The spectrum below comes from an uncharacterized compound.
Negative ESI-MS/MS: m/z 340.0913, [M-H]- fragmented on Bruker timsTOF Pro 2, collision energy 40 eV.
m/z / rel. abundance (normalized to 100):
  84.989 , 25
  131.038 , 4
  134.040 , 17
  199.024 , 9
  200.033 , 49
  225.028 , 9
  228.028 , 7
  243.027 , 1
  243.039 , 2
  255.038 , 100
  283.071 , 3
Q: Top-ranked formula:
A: C15H14F3N3O3
Q: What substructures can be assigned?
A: amide; benzene ring; indole; trifluoromethyl
Q: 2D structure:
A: CNC(=O)C1CN(C(=O)c2cc3ccc(OC(F)(F)F)cc3[nH]2)C1
